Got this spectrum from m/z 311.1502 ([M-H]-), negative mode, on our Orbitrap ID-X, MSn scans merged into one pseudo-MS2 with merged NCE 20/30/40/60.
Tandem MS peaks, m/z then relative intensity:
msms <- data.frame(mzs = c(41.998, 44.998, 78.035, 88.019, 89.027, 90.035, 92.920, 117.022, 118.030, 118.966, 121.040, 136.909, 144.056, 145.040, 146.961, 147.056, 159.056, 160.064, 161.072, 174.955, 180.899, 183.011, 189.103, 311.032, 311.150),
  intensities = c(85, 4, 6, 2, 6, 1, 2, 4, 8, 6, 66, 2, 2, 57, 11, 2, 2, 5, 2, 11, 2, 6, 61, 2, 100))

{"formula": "C17H20N4O2", "smiles": "CCN(CC)c1ccc(C=NNC(=O)c2ccncc2)c(O)c1", "name": "5-(diethylammonio)-2-{(E)-[2-(pyridin-4-ylcarbonyl)hydrazinylidene]methyl}phenolate"}
